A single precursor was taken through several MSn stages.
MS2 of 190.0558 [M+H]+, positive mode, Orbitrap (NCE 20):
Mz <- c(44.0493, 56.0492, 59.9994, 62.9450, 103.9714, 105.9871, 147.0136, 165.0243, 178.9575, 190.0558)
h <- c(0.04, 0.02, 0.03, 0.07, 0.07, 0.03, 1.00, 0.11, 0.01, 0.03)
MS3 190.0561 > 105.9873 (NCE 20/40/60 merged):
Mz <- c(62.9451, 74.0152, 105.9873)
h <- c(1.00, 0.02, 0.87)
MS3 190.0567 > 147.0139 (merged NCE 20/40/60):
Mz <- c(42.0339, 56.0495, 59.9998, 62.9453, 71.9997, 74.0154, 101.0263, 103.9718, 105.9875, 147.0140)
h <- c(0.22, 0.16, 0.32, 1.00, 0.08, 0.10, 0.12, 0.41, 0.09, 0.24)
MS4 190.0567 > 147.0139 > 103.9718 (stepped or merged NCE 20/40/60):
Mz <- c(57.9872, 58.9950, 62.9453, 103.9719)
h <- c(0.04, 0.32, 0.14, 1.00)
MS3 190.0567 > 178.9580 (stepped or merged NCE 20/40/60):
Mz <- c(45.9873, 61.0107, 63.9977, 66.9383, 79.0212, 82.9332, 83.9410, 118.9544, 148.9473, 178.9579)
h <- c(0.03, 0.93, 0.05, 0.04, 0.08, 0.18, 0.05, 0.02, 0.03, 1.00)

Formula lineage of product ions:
C6H13N3PS+ -(C4H8N2)-> C2H5NPS+
C6H13N3PS+ -(C2H5N)-> C4H8N2PS+ -(C2H5N)-> C2H3NPS+
Q: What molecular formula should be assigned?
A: C6H12N3PS
Q: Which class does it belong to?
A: Organic thiophosphoric acids and derivatives
Q: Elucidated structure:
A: S=P(N1CC1)(N1CC1)N1CC1
Q: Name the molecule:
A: thiotepa
